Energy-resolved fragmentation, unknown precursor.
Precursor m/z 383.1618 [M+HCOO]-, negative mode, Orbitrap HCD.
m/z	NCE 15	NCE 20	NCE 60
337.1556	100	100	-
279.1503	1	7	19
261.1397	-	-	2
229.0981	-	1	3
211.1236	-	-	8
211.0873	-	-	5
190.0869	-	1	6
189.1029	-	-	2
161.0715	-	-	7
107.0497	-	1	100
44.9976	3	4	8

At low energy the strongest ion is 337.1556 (C20H21N2O3-), but at high energy 107.0497 (C7H7O-) outgrows it.
Fragments	337.1556 C20H21N2O3-; 279.1503 C18H19N2O-; 107.0497 C7H7O-
Formula	C20H22N2O3
Smiles	Cc1ccc(NC(=O)COc2ccccc2C)cc1NC(=O)C1CC1
